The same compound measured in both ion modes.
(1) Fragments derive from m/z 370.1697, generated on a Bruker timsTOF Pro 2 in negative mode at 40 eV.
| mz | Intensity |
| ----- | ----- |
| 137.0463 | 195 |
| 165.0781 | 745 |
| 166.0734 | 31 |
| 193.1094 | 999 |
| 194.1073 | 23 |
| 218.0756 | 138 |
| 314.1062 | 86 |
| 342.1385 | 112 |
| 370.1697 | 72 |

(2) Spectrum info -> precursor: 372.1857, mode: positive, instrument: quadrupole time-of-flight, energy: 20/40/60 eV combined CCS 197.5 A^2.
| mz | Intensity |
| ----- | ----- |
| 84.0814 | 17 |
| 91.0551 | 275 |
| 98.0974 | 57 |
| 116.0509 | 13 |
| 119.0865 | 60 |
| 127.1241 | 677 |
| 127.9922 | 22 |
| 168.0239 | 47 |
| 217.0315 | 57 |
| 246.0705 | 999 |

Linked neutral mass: 371.1770 from 370.1697 as [M-H]-, 371.1784 from 372.1857 as [M+H]+
1. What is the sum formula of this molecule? C19H25N5OS
2. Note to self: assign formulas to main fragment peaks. from the [M+H]+ precursor, 246.0705 C12H12N3OS+; 217.0315 C10H7N3OS+; 127.1241 C7H15N2+; 119.0865 C9H11+; 91.0551 C7H7+
3. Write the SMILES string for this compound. CCC(c1ccccc1)c1nnc(NC(=O)N2CCN(C3CC3)CC2)s1
